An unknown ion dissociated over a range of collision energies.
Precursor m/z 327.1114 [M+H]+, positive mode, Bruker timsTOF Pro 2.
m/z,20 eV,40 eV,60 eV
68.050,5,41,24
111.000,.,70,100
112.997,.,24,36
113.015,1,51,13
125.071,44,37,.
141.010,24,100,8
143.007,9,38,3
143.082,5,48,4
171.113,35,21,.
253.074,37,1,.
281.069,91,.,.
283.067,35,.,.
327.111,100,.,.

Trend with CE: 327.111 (C15H20ClN2O4+) dominant early, 111.000 (C6H4Cl+) dominant late.
MS2 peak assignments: 281.069 C13H14ClN2O3+, 253.074 C12H14ClN2O2+, 171.113 C8H15N2O2+, 143.082 C6H11N2O2+, 141.010 C7H6ClO+, 125.071 C6H9N2O+, 113.015 C6H6Cl+, 111.000 C6H4Cl+. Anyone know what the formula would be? C15H19ClN2O4. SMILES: CCOC(=O)N1CCN(C(=O)COc2ccc(Cl)cc2)CC1.
